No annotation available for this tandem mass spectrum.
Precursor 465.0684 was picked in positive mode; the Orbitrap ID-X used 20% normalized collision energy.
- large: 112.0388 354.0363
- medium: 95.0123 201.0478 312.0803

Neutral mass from [M+H]+: 465.0684 - 1.0073 = 464.0611 Da.
With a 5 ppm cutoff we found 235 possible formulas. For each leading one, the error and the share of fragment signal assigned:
C14H12N10O7S 0.0 ppm, 100%
C25H13ClN6S +0.1 ppm, 100%
C22H16N4O4S2 -0.4 ppm, 100%
C27H10F2N2O4 +0.6 ppm, 100%
Candidates C22H16N4O4S2 and C14H12N10O7S explain the spectrum equally; C22H16N4O4S2 is correct (-0.4 ppm, RDBE 17).
Annotated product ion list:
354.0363 C17H12N3O2S2+, loss of C5H5NO2
312.0803 C16H14N3O2S+, loss of C6H3NO2S
112.0388 C5H6NO2+, loss of C17H11N3O2S2
95.0123 C5H3O2+, loss of C17H14N4O2S2
So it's O=C(NC(=S)Nc1cccc2c(NC(=S)NC(=O)c3ccco3)cccc12)c1ccco1, which fits C22H16N4O4S2.
